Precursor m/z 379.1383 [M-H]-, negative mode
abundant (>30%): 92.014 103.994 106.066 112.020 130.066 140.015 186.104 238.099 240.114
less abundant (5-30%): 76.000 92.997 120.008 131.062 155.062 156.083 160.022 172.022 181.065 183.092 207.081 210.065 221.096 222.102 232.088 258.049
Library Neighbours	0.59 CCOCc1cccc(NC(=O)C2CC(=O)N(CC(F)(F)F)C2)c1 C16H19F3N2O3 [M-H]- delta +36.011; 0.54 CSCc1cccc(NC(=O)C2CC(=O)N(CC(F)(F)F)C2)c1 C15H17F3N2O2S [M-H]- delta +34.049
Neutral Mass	380.1460
Formula	C18H19F3N4O2
Fragments	240.114 C14H14N3O-, 238.099 C14H12N3O-, 186.104 C11H12N3-, 103.994 C3F2NO-, 92.014 C5H2NO-
Rdbe	10
Smiles	Cc1ccc(-n2nc(C)cc2NC(=O)C2CC(=O)N(CC(F)(F)F)C2)cc1
Name	N-[3-methyl-1-(4-methylphenyl)-1H-pyrazol-5-yl]-5-oxo-1-(2,2,2-trifluoroethyl)pyrrolidine-3-carboxamide
Instrument	Bruker timsTOF Pro 2
Collision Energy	60 eV
Ccs	202.1
